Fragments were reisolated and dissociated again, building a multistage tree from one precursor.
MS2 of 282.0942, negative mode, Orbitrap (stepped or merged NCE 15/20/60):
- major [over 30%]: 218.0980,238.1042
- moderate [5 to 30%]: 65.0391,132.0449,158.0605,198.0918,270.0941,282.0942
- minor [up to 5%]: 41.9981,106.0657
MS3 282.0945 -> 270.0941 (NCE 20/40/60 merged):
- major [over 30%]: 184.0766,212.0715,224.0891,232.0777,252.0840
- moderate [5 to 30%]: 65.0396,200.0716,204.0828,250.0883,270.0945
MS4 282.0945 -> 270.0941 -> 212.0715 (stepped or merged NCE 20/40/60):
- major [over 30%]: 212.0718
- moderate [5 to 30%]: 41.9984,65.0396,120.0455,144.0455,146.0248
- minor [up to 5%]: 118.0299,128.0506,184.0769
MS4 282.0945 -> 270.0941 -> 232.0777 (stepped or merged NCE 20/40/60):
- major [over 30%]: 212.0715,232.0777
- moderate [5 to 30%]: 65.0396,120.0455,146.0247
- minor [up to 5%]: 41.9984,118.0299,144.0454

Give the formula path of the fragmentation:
C14H14F2NO3- -(C)-> C13H14F2NO3- -(FH3O)-> C13H11FNO2-
Note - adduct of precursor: [M-H]-
What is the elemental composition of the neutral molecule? C14H15F2NO3
In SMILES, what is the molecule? c1(CC(=O)O)cccc(NC(=O)C2(C(C)(F)F)CC2)c1
